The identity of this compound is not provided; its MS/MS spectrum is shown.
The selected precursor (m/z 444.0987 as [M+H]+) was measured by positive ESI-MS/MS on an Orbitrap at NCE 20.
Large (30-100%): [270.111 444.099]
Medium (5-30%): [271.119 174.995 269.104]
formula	C21H19Cl2N5O2
smiles	CC(Oc1ccc2[nH]nc(C=Cc3cnn(CCO)c3)c2c1)c1c(Cl)cncc1Cl
